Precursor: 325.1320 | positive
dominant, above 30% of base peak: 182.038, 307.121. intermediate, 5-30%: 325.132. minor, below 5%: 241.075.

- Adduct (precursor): [M+H]+
- Neutral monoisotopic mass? 324.1241
- Formulas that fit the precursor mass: C16H21ClN2O3 (+2.0 ppm), C14H26ClO4P (-3.1 ppm), C12H14F2N8O (-3.5 ppm), C10H19F2N6O2P (-8.6 ppm), C9H20N6O5S (+9.7 ppm); 49 CHNOPSFCl formulas within 10 ppm
- Formula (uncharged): C16H21ClN2O3
- Index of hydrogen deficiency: 7
- In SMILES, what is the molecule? CN(CC1(CO)CC1)C(=O)CN1CCOc2ccc(Cl)cc21
- Instrument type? Bruker timsTOF Pro 2
- CE: 20 eV
- CCS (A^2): 174.0
